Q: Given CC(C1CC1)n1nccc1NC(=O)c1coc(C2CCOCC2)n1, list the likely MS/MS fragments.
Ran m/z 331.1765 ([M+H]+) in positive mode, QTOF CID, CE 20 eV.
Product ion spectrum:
331.177 161 C17H23N4O3+
263.115 999 C12H15N4O3+
245.104 77 C12H13N4O2+
180.066 54 C9H10NO3+
